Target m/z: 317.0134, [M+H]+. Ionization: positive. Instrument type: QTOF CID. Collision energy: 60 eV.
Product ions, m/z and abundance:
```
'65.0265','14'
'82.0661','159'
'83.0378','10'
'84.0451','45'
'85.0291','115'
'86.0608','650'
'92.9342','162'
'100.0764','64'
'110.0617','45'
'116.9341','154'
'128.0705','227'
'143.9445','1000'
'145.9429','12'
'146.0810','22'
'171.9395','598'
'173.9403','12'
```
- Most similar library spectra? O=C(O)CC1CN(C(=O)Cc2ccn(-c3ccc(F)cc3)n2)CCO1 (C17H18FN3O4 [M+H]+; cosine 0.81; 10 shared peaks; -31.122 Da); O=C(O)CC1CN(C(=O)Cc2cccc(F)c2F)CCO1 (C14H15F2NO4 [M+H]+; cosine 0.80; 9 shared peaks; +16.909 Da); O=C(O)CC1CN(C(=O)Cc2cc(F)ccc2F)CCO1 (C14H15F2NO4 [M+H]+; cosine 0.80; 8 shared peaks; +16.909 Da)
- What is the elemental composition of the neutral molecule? C11H13BrN2O4
- Indicative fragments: 100.0764 = methylene-morpholinium
- Deduced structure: c1c(Br)c[nH]c1C(=O)N1CCOC(CC(=O)O)C1
